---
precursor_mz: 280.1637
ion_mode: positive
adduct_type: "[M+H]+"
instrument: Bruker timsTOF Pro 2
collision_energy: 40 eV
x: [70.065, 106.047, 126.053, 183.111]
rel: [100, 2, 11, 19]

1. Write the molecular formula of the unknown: C12H20F3N3O
2. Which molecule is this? 2-methyl-4-(pyrrolidine-2-carbonyl)-1-(2,2,2-trifluoroethyl)piperazine
3. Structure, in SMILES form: CC1CN(C(=O)C2CCCN2)CCN1CC(F)(F)F
